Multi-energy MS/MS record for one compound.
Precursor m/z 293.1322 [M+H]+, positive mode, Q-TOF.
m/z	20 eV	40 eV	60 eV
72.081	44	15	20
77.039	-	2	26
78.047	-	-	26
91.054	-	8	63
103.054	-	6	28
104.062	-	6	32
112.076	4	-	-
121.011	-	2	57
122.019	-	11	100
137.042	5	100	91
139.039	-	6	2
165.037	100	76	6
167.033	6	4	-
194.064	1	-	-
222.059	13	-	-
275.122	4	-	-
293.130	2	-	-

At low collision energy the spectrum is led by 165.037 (C9H9OS+); at high energy, 122.019 (C7H6S+) takes over.
1. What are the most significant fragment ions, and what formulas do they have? 222.059 C11H12NO2S+; 165.037 C9H9OS+; 137.042 C8H9S+; 122.019 C7H6S+; 121.011 C7H5S+; 103.054 C8H7+; 91.054 C7H7+; 77.039 C6H5+
2. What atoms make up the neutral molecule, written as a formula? C15H20N2O2S
3. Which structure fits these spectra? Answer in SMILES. CSc1ccc(C)c(C(=O)NCC(=O)N2CCCC2)c1
4. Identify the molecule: 2-methyl-5-(methylsulfanyl)-N-[2-oxo-2-(pyrrolidin-1-yl)ethyl]benzamide
